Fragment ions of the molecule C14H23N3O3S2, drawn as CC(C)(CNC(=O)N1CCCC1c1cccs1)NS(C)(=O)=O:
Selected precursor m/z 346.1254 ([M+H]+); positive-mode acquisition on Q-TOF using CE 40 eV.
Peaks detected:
70.0653 481 C4H8N+
72.0807 82 C4H10N+
91.0545 39
96.0119 25 CH6NO2S+
97.0106 90 C5H5S+
98.0605 25 C5H8NO+
103.0547 114
115.0872 50 C5H11N2O+
135.0269 97 C8H7S+
137.0426 999 C8H9S+
139.0385 65
180.0481 94 C9H10NOS+
